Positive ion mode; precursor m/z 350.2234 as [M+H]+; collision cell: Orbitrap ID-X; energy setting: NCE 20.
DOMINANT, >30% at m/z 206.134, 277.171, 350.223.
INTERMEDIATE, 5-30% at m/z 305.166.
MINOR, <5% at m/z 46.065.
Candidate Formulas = C9H26F3N9O2 (-0.1 ppm), C19H28FN3O2 (-1.2 ppm), C20H32NO2P (-2.7 ppm), C21H32ClNO (-3.2 ppm); 11 CHNOPSFCl formulas within 5 ppm
Formula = C19H28FN3O2
Fragments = 305.166 C17H22FN2O2+, 277.171 C16H22FN2O+, 206.134 C13H17FN+
Smiles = CC(NC(=O)CN1CCC(Cc2cccc(F)c2)CC1)C(=O)N(C)C
